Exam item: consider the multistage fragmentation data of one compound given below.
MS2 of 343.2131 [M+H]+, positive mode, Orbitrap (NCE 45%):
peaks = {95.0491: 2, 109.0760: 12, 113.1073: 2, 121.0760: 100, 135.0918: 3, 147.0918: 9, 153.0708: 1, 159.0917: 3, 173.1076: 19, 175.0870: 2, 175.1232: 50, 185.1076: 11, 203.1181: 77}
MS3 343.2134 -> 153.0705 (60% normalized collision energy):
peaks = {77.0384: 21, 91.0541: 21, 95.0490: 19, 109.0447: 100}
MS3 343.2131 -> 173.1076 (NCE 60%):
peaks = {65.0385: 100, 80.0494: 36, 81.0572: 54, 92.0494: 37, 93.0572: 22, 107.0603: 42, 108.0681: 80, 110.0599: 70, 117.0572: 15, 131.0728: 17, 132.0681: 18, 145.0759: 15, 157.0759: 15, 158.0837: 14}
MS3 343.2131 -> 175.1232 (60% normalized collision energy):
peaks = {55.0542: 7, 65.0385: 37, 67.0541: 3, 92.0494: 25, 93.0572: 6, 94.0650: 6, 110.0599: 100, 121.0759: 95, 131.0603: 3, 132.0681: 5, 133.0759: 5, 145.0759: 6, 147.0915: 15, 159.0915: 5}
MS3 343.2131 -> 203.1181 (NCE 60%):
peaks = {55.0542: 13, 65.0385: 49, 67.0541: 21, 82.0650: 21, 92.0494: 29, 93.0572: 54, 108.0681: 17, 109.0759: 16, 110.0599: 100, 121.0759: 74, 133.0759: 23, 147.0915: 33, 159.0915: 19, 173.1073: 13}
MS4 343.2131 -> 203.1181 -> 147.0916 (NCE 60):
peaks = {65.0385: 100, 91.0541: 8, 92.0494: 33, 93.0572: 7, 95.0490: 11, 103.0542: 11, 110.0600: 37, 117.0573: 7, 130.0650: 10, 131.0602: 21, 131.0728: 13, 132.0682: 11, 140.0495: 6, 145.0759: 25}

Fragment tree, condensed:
C19H27N4O2+ -(C8H14N2O2)-> C11H13N2+
C19H27N4O2+ -(C8H12N2O2)-> C11H15N2+
C19H27N4O2+ -(C7H12N2O)-> C12H15N2O+ -(C3H4O)-> C9H11N2+
Give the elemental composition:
C19H26N4O2
Can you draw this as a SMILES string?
Cc1ccc(N2CCC(C(=O)N3CCN(C4CC4)C(=O)C3)CC2)nc1
